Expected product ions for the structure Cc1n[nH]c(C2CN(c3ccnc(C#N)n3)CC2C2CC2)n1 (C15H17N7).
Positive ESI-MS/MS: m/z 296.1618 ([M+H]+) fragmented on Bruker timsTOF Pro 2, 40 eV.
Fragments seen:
84.0562|57
93.0704|11
96.0561|14
97.0638|16
110.0727|49
122.0719|83
124.0874|8
133.0512|73
134.0716|29
135.0795|15
144.0565|24
147.0798|13
148.0871|44
160.0878|15
161.0947|19
164.1193|76
171.0666|100
176.1187|34
213.1150|35
252.0984|10
CCS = 167.8
